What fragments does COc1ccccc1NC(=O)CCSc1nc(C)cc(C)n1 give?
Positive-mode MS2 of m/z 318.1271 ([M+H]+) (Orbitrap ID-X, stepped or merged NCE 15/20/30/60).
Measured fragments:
318.1271 / 22 (C16H20N3O2S+)
195.0588 / 14 (C9H11N2OS+)
178.0864 / 26 (C10H12NO2+)
160.0760 / 3 (C10H10NO+)
141.0481 / 100 (C6H9N2S+)
125.0713 / 6
124.0759 / 16 (C7H10NO+)
124.0220 / 3 (C6H6NS+)
82.0652 / 10 (C5H8N+)
55.0179 / 20 (C3H3O+)
